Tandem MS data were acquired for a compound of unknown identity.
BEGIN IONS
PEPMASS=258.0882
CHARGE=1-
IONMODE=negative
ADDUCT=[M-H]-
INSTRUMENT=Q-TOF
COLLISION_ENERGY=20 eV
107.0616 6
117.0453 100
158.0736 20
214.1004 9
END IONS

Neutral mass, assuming [M-H]-: 258.0882 + 1.0073 = 259.0955 Da.
For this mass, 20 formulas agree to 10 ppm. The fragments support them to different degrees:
C11H15F2N3S 0.0 ppm, 94%
C13H13N3O3 -0.8 ppm, 100%
C6H19ClN5O2P -3.9 ppm, 96%
C10H14FN3O4 -5.2 ppm, 100%
C9H9N9O +9.5 ppm, 94%
Candidate C13H13N3O3 preferred (-0.8 ppm, RDBE 9); candidates such as C10H14FN3O4 achieve the same coverage only with more heteroatom kinds.
Proposed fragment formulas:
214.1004 C12H12N3O-, loss of carbon dioxide (CO2)
158.0736 C9H8N3-, loss of C4H4O3
Cleavage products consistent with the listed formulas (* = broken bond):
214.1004 *c1ccn(-c2ccccc2NC(=O)CC)n1
158.0736 *Nc1ccccc1-n1ccc(*)n1
The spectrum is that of 1-(2-propanamidophenyl)-1H-pyrazole-3-carboxylic acid, C13H13N3O3, SMILES CCC(=O)Nc1ccccc1-n1ccc(C(=O)O)n1.
